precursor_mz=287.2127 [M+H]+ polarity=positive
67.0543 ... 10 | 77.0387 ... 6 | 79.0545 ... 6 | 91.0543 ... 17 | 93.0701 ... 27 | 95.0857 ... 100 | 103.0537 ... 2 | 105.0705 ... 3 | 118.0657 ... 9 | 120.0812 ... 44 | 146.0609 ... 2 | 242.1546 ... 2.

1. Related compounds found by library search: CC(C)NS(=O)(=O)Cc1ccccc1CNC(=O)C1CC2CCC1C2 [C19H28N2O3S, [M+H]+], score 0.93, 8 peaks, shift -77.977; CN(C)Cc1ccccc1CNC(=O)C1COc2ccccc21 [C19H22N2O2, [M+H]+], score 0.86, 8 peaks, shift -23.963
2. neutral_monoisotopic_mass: 286.2045
3. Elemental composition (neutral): C18H26N2O
4. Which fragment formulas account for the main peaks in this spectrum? 120.0812 C8H10N+, 95.0857 C7H11+, 93.0701 C7H9+
5. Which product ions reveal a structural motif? 91.0543 = benzyl/tropylium, 77.0387 = phenyl
6. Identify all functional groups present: amide, tertiary amine, benzene ring
7. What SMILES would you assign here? CN(C)Cc1ccc(CNC(=O)C2CCC3CC3C2)cc1
8. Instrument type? Bruker timsTOF Pro 2
9. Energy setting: 40 eV
10. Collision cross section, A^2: 182.8
